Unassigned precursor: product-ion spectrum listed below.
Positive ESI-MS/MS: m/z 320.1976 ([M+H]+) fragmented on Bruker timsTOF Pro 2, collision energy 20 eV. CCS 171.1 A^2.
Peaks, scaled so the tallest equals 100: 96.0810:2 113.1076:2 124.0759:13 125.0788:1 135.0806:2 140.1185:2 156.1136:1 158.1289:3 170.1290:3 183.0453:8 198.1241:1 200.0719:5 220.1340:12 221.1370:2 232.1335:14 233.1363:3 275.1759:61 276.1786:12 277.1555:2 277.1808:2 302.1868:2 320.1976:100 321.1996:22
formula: C17H25N3O3
smiles: C(N)(=O)CN1CCCN(C(=O)COc2cc(C)cc(C)c2)CC1
name: 2-{4-[2-(3,5-dimethylphenoxy)acetyl]-1,4-diazepan-1-yl}acetamide
